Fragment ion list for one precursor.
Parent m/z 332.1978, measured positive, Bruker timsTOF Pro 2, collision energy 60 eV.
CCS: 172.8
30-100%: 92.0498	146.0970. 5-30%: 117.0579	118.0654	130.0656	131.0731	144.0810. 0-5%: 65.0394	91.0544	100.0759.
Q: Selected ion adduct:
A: [M+H]+
Q: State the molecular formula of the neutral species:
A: C18H25N3O3
Q: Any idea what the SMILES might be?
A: CC(=O)NCC1CN(C(=O)C2(c3cccnc3)CCCC2)CCO1
